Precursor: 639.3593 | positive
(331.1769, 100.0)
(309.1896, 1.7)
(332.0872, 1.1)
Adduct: [2M+Na]+
Formula: C15H24N4O3
Instrument: Bruker timsTOF Pro 2
Collision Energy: 20 eV
Ccs: 248.6
